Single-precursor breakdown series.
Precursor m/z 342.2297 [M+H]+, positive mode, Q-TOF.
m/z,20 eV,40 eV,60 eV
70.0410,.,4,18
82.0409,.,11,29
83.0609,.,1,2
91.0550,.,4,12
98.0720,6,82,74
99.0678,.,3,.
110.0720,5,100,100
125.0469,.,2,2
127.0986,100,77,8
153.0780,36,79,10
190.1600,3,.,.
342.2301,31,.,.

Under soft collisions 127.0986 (C5H11N4+) leads; under hard collisions 110.0720 (C5H8N3+) leads.
Question: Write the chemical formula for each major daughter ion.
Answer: 153.0780 C6H9N4O+; 127.0986 C5H11N4+; 110.0720 C5H8N3+; 98.0720 C4H8N3+; 91.0550 C7H7+; 82.0409 C3H4N3+; 70.0410 C2H4N3+
Question: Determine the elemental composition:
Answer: C19H27N5O
Question: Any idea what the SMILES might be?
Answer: CCn1cnnc1CNC(=O)NCC1CCC(c2ccccc2)CC1
Question: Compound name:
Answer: 3-[(4-ethyl-4H-1,2,4-triazol-3-yl)methyl]-1-[(4-phenylcyclohexyl)methyl]urea
